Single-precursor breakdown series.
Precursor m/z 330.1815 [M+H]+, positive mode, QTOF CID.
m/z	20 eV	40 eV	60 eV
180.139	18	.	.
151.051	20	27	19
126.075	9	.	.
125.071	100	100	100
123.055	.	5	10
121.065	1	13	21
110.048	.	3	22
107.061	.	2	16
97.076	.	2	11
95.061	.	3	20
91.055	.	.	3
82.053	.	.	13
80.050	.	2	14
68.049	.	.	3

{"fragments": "180.139 C11H18NO+, 151.051 C7H7N2O2+, 125.071 C6H9N2O+, 121.065 C8H9O+, 110.048 C5H6N2O+, 107.061 C6H7N2+, 97.076 C5H9N2+, 95.061 C5H7N2+", "formula": "C18H23N3O3", "smiles": "COc1ccc(CC(C)CNC(=O)Nc2cccn(C)c2=O)cc1"}
